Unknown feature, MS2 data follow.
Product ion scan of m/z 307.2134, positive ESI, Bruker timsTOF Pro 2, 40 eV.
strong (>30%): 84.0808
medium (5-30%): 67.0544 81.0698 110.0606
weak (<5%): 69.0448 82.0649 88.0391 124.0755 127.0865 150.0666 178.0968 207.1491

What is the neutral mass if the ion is [M+H]+? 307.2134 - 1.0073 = 306.2061 Da.
Entry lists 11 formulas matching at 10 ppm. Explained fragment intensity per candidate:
C9H26N10S -0.5 ppm, 95%
C16H26N4O2 +1.8 ppm, 100%
C14H31N2O3P -3.6 ppm, 86%
C9H23FN10O +6.8 ppm, 96%
C14H25F3N4 +9.8 ppm, 92%
Preferred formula C16H26N4O2 -- +1.8 ppm, RDBE 6, strongest fragment support.
Key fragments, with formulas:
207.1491 C12H19N2O+, loss of C4H8N2O
150.0666 C7H8N3O+, loss of C9H19NO
127.0865 C6H11N2O+, loss of C10H16N2O
110.0606 C6H8NO+, loss of C10H19N3O
84.0808 C5H10N+, loss of C11H17N3O2; tetrahydropyridinium (piperidine type)
82.0649 C5H8N+, loss of C11H19N3O2
81.0698 C6H9+, loss of C10H18N4O2
69.0448 C3H5N2+, loss of C13H22N2O2
67.0544 C5H7+, loss of C11H20N4O2
Substructure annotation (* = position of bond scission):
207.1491 *C1CCN(C(=O)NC2CCCCC2*)CC1
127.0865 *NC(=O)N1CCC(*)CC1
110.0606 *C(=O)N1CCC(*)CC1
84.0808 *C1CCN(*)CC1
The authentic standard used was 4-(1H-imidazol-1-yl)-N-(2-methoxycyclohexyl)piperidine-1-carboxamide, C16H26N4O2, SMILES C1CN(C(=O)NC2CCCCC2OC)CCC1n1ccnc1.
